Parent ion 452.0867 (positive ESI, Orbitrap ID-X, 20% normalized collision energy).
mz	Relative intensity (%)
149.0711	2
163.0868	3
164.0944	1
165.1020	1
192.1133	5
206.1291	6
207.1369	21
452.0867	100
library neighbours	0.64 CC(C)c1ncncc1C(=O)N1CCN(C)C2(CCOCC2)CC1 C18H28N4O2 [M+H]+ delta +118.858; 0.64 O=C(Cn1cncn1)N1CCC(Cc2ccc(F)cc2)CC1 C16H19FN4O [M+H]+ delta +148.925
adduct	[M+H]+
formula	C20H22ClN3O3S2
fragments	206.1291 C11H16N3O+; 192.1133 C10H14N3O+
class	Piperazines
smiles	O=S(=O)(Nc1ccc(OC)c(N2CCNCC2)c1)c1sc2ccc(Cl)cc2c1C
